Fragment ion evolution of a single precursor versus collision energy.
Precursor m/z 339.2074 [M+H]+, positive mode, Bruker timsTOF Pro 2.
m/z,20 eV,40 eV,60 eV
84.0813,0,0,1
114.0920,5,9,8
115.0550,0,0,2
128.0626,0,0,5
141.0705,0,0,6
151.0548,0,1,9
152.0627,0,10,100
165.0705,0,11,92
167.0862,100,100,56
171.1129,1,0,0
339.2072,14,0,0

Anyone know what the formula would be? C21H26N2O2. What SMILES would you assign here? CN(C(=O)CN1CCCC(O)C1)C(c1ccccc1)c1ccccc1.
